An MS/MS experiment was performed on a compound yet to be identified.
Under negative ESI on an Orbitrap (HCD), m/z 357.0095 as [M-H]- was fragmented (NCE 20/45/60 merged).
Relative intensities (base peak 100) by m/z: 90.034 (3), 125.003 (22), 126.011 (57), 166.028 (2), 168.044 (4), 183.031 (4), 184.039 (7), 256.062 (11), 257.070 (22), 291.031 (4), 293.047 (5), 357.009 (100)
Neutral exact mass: 358.0179. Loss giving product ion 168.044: C6H4ClNO2S. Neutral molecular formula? C17H11ClN2O3S. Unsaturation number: 13. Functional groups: lactam, aniline nitrogen, sulfonamide, benzene ring, aryl chloride. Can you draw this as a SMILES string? O=C1Nc2cccc3cc(S(=O)(=O)Nc4ccccc4Cl)cc1c23.
